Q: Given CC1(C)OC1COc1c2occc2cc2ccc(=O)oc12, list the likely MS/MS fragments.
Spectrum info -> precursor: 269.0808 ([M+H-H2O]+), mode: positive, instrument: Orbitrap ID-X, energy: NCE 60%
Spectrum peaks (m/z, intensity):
high, above 30% of base peak:
67.054, 89.038, 129.033, 145.028, 147.044, 157.028, 173.023
mid, 5-30%:
41.038, 65.038, 91.054, 115.054, 117.033, 128.062, 131.049, 152.062, 158.036, 171.044, 175.039, 203.034
